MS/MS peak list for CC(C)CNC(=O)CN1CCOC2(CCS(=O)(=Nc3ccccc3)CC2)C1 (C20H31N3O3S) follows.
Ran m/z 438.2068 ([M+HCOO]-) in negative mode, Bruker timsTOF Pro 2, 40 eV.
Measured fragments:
92.0511 999 C6H6N-
139.0101 511 C6H5NOS-
140.0176 81 C6H6NOS-
58.0422 28
